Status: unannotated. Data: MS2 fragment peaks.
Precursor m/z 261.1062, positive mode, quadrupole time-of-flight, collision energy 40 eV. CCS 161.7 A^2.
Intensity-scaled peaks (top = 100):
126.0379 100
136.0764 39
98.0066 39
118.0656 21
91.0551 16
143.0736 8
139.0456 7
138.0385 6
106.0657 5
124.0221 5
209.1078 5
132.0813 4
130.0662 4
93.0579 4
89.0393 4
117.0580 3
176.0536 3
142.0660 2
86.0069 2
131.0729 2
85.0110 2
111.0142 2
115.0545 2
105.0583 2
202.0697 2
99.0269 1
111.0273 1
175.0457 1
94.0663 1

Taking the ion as [M+H]+, the neutral mass is 261.1062 - 1.0073 = 260.0989 Da.
Accurate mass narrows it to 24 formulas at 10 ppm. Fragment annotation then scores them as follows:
C11H17FN2O2S -2.1 ppm, 93%
C14H16N2OS +2.3 ppm, 100%
C7H13FN8S +8.2 ppm, 85%
Note: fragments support C14H16N2OS best. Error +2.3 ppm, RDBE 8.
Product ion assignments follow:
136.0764 C8H10NO+, loss of C6H7NS
126.0379 C6H8NS+, loss of C8H9NO
118.0656 C8H8N+, loss of C6H9NOS
98.0066 C4H4NS+, loss of C10H13NO
91.0551 C7H7+, loss of C7H10N2OS; benzyl/tropylium
Compound: OCc1cccc(NCc2cnc(C3CC3)s2)c1; Formula: C14H16N2OS
